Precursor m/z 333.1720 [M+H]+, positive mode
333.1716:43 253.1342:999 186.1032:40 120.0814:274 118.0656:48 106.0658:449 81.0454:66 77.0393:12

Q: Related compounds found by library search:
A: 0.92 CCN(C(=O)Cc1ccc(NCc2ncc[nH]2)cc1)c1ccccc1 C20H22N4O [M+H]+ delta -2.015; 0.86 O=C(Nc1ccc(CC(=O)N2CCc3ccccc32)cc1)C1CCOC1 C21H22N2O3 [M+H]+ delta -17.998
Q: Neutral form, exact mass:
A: 332.1637
Q: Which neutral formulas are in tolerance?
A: C9H23ClF2N8O (-1.3 ppm), C14H25ClF4N2 (+1.5 ppm), C20H20N4O (+3.0 ppm); 40 CHNOPSFCl formulas within 10 ppm
Q: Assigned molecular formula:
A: C20H20N4O
Q: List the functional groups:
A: amide; aniline nitrogen; benzene ring; imidazole
Q: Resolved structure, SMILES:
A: O=C(Cc1ccc(NCc2ncc[nH]2)cc1)N1CCc2ccccc21
Q: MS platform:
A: Bruker timsTOF Pro 2
Q: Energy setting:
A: stepped 20/40/60 eV
Q: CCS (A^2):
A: 181.4
